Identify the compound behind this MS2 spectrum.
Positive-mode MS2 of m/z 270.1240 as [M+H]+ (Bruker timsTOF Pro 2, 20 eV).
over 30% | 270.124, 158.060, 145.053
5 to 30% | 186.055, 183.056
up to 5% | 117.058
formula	C15H15N3O2
smiles	CC(C)c1nnc(COc2cccc3cccnc23)o1
